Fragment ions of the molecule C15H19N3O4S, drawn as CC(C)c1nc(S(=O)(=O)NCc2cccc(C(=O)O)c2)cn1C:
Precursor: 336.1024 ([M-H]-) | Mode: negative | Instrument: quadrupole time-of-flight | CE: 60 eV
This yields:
S [> 30 %]: [107.0616 [C6H7N2-] 123.0560 202.0652 [C7H12N3O2S-]]
M [5–30 %]: [63.9629 [O2S-] 77.9662 [NO2S-] 106.0541 [C6H6N2-] 122.0719 171.0230 [C6H7N2O2S-] 184.0880]
W [≤ 5 %]: [64.9707 [HO2S-] 78.9741 [HNO2S-] 96.0465 108.0560 121.0639 123.0927 [C7H11N2-] 131.0609 152.0181 [C7H6NOS-] 172.0191 187.0410 276.0817 [C13H14N3O2S-]]
Collision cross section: 171.9
